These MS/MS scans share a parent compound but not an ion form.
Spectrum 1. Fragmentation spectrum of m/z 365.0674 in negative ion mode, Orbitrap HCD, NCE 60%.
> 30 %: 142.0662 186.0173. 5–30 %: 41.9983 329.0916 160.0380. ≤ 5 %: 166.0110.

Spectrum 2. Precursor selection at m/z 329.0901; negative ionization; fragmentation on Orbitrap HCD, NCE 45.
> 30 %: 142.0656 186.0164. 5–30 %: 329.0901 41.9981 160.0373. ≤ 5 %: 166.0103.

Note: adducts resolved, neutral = 330.0980 from 365.0674 as [M+Cl]-; 330.0974 from 329.0901 as [M-H]-.
{"formula": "C18H13F3N2O", "fragments": "from the [M-H]- precursor, 166.0103 C8H2F2NO-; 160.0373 C7H5F3N-; 142.0656 C10H8N-; 41.9981 CNO-", "name": "2-methyl-N-[4-(trifluoromethyl)phenyl]-3-quinolinecarboxamide", "smiles": "c1ccc2cc(C(=O)Nc3ccc(C(F)(F)F)cc3)c(C)nc2c1"}
